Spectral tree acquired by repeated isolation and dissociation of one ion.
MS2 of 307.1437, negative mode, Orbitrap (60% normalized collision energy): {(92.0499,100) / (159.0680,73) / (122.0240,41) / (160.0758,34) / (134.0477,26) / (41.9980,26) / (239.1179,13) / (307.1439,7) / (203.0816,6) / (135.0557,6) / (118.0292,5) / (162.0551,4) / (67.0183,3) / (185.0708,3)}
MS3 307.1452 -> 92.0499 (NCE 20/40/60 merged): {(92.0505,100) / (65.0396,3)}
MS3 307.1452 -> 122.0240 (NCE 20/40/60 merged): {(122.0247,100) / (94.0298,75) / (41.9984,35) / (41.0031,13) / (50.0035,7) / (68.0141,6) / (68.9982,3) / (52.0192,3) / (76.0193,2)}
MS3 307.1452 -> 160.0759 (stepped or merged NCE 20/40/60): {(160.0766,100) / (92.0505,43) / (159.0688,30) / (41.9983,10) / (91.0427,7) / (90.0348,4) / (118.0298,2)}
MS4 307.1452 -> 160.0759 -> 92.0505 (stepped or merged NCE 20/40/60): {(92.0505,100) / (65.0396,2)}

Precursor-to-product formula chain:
C19H19N2O2- -(C13H13NO2)-> C6H6N-
C19H19N2O2- -(C9H9NO)-> C10H10NO- -(C4H4O)-> C6H6N-
Adduct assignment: [M-H]-. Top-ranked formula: C19H20N2O2. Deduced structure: c1(C(C)NC(=O)c2ccc(NC(=O)C3CC3)cc2)ccccc1.
